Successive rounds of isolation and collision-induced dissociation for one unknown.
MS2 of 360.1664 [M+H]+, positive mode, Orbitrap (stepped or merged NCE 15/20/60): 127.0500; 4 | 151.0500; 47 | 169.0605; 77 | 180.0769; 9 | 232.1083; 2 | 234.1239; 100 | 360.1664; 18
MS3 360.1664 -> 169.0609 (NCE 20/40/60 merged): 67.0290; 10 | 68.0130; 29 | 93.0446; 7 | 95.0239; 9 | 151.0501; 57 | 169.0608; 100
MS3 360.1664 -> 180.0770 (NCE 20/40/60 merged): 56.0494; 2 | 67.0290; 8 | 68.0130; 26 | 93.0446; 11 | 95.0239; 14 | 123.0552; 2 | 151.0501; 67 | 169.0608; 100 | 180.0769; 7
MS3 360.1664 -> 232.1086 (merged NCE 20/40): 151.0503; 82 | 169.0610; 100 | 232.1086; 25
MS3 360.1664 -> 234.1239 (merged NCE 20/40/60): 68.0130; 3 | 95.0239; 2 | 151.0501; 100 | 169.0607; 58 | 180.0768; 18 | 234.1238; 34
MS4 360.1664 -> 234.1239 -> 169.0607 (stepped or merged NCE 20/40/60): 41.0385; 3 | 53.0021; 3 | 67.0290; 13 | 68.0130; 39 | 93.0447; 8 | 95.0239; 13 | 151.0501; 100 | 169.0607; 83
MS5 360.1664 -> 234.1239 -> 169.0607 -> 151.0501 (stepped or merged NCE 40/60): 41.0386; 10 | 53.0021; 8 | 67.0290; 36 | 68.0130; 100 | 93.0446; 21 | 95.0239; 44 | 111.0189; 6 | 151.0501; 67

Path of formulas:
C17H22N5O4+ -(C9H12N2O2)-> C8H10N3O2+
C17H22N5O4+ -(C5H8N2O2)-> C12H14N3O2+
C17H22N5O4+ -(C5H6N2O2)-> C12H16N3O2+
Assigned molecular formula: C17H21N5O4. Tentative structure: COc1cnc(OC2CCN(C(=O)c3cc4n(n3)CCCO4)CC2)nc1.
